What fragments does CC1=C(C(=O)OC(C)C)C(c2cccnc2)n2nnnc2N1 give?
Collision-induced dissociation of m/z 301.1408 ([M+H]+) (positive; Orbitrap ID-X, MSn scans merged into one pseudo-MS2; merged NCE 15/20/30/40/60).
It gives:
major [> 30 %]: [80.0492 [C5H6N+] 90.0337 [C6H4N+] 117.0446 118.0524 213.0771 231.0876]
moderate [5–30 %]: [158.0712 301.1411 [C14H17N6O2+]]
